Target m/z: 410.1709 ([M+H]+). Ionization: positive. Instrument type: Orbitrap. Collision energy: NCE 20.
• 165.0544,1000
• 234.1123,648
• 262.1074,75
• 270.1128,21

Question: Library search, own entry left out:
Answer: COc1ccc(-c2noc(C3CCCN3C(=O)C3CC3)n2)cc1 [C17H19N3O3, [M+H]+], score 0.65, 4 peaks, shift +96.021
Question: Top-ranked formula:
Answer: C22H23N3O5
Question: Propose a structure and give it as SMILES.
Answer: C(=O)(c1c(OC)cccc1OC)N1CCCC1c1nc(-c2ccc(OC)cc2)no1
Question: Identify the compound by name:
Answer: 5-[1-(2,6-DIMETHOXYBENZOYL)PYRROLIDIN-2-YL]-3-(4-METHOXYPHENYL)-1,2,4-OXADIAZOLE
